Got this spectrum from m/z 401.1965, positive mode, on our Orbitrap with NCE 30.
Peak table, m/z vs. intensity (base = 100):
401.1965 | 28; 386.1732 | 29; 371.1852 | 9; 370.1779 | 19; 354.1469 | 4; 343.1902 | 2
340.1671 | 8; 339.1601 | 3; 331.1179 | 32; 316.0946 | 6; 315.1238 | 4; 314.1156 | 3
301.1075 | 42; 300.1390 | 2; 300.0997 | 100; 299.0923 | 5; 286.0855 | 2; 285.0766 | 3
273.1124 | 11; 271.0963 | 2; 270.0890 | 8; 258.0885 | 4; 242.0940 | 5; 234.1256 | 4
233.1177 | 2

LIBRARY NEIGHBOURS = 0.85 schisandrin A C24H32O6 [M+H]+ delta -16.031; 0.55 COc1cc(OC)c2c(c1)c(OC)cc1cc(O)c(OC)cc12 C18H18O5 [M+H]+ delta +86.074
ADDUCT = [M+H]+
FORMULA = C23H28O6
PRECURSOR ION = C23H29O6+
FRAGMENTS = 331.1179 C18H19O6+; 301.1075 C17H17O5+; 300.0997 C17H16O5+
CLASS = Tannins / Hydrolyzable tannins
NP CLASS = Shikimates and Phenylpropanoids; Lignans
GROUPS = methoxy; benzene ring
SMILES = COc1cc2c(c(OC)c1OC)-c1c(cc3c(c1OC)OCO3)CC(C)C(C)C2
NAME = Schisandrin B
REPORTED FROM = Schisandra chinensis, Schisandra sphenanthera and 9 more
